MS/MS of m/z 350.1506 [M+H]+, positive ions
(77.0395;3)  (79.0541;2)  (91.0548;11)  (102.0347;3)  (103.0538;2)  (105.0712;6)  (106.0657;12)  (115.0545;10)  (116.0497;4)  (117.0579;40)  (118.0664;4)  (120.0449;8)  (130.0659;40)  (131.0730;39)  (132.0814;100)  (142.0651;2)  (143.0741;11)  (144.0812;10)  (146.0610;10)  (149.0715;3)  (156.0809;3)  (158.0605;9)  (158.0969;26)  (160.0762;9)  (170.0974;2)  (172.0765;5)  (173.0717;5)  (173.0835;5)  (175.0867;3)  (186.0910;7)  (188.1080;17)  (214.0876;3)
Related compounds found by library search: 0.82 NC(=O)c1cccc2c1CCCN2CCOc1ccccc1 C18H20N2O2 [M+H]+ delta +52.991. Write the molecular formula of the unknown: C20H19N3O3. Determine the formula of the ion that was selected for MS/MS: C20H20N3O3+. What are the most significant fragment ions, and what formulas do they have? 158.0969 C11H12N+; 132.0814 C9H10N+; 131.0730 C9H9N+; 130.0659 C9H8N+; 117.0579 C8H7N+. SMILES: CC(Oc1ccccc1C#N)C(=O)N1CCCc2c(C(N)=O)cccc21. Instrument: Bruker timsTOF Pro 2. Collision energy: 60 eV. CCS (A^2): 177.1.
